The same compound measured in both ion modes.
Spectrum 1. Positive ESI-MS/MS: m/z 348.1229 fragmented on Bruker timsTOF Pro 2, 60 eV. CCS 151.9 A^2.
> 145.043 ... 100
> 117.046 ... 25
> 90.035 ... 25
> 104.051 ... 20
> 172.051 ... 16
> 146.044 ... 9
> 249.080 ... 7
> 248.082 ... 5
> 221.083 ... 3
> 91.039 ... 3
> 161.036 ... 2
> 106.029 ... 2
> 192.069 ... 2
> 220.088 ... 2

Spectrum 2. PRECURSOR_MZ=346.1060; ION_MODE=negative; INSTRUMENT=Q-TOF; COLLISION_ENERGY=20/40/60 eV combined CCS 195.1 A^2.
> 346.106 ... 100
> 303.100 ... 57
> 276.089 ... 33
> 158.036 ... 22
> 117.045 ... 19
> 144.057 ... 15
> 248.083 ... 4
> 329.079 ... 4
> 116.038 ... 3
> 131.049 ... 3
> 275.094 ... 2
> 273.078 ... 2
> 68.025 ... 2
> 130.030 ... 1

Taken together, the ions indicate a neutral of 347.1156 from 348.1229 as [M+H]+, 347.1133 from 346.1060 as [M-H]-.
1. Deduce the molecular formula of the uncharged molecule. C17H13N7O2
2. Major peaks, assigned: from the [M+H]+ precursor, 172.051 C9H6N3O+, 145.043 C8H5N2O+, 117.046 C7H5N2+, 104.051 C7H6N+, 90.035 C6H4N+
3. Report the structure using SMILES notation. NC(=O)c1n[nH]c2ccc(NC(=O)c3ccc(-n4cnnc4)cc3)cc12
4. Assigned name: 5-[4-(4H-1,2,4-triazol-4-yl)benzamido]-1H-indazole-3-carboxamide
